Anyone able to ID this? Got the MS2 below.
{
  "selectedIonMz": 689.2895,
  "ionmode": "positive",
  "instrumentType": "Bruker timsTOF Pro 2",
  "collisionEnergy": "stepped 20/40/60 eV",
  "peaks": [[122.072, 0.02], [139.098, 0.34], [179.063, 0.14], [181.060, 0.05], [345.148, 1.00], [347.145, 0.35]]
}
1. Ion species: [2M+H]+
2. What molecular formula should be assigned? C18H21ClN4O
3. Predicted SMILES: O=C(NCc1nncn1C1CC1)C1(c2cccc(Cl)c2)CCCC1
4. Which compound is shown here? 1-(3-chlorophenyl)-N-[(4-cyclopropyl-4H-1,2,4-triazol-3-yl)methyl]cyclopentane-1-carboxamide
